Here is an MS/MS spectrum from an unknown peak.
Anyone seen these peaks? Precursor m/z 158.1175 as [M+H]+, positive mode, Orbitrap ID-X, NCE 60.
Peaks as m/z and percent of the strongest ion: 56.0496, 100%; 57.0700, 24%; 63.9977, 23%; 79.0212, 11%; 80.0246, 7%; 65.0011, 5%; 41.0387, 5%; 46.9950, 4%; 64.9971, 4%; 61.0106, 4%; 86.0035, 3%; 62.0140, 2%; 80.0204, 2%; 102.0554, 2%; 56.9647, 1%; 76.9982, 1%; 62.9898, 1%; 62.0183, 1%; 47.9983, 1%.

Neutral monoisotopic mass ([M+H]+): 158.1175 - 1.0073 = 157.1102 Da
Of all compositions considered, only C8H15NO2 agrees within 5 ppm (error -0.4 ppm, RDBE 2).
With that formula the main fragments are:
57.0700 C4H9+, loss of C4H7NO2; butyl cation
56.0496 C3H6N+, loss of C5H10O2
41.0387 C3H5+, loss of C5H11NO2
Matched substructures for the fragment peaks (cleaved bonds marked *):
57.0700 *C(C)(C)C
56.0496 *C1CCN1*
Structure: CC(C)(C)N1CCC1C(=O)O (C8H15NO2).
